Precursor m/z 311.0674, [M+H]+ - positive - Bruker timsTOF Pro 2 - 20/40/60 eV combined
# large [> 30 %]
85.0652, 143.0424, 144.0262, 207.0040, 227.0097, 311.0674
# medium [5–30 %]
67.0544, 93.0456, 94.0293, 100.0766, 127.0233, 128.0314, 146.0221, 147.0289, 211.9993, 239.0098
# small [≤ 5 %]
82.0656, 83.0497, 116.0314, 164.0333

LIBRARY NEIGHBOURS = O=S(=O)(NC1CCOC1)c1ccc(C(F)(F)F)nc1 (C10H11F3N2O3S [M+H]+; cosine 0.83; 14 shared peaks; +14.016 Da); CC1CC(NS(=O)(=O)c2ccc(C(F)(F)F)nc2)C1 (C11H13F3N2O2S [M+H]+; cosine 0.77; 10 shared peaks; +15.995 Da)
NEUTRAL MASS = 310.0599
CANDIDATE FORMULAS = C11H13F3N2O3S (+0.7 ppm), C8H15Cl2F3N4O (+8.5 ppm), C9H17ClF2O7 (-9.6 ppm); 79 CHNOPSFCl formulas within 10 ppm
FORMULA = C11H13F3N2O3S
FRAGMENTS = 227.0097 C6H6F3N2O2S+, 207.0040 C6H5F2N2O2S+, 85.0652 C5H9O+
RDBE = 5
GROUPS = sulfonamide, pyridine, trifluoromethyl
SMILES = O=S(=O)(NC1CCCOC1)c1ccc(C(F)(F)F)nc1
